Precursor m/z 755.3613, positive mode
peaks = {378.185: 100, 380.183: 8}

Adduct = [2M+H]+
Neutral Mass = 377.1773
Formula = C19H27N3O3S
Instrument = Bruker timsTOF Pro 2
Collision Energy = 20 eV
Ccs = 274.0
